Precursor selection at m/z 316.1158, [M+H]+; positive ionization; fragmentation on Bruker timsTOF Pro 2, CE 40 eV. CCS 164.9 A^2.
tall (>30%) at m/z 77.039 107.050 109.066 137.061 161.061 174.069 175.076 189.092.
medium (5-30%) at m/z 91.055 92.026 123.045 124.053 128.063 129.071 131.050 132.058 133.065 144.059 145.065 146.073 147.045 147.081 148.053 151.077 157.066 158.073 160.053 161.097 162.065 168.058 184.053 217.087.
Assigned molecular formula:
C15H16F3NO3
How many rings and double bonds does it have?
7
2D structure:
COc1ccc2c(c1)C1(CCO2)CC1C(=O)NCC(F)(F)F
Chemical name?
(2'S,4R)-6-methoxy-N-(2,2,2-trifluoroethyl)-2,3-dihydrospiro[1-benzopyran-4,1'-cyclopropane]-2'-carboxamide
